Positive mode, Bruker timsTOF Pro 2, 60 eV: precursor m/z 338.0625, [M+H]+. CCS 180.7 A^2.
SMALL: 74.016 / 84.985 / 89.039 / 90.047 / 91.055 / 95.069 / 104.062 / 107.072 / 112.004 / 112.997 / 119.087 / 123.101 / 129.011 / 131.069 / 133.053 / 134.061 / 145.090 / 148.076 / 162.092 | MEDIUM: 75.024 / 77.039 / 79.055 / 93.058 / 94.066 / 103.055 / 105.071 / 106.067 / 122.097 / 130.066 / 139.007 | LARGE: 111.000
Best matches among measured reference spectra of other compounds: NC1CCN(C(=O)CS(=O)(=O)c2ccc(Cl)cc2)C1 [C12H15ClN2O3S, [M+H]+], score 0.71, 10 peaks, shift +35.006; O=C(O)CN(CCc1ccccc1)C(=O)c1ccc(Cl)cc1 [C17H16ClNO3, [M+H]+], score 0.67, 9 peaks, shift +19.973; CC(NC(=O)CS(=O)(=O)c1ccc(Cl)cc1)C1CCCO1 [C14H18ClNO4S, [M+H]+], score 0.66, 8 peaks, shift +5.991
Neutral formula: C16H16ClNO3S
Substructure-indicative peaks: 77.039 = phenyl
Structure, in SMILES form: CCc1ccc(NC(=O)CS(=O)(=O)c2ccc(Cl)cc2)cc1
